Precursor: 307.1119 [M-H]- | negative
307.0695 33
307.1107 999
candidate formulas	C15H20N2O3S (-0.9 ppm), C18H16F4 (+1.2 ppm), C15H18ClFN4 (-4.0 ppm), C16H21O4P (+4.6 ppm); 21 CHNOPSFCl formulas within 5 ppm
formula	C15H20N2O3S
precursor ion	C15H19N2O3S-
instrument	Orbitrap ID-X
collision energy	NCE 20%
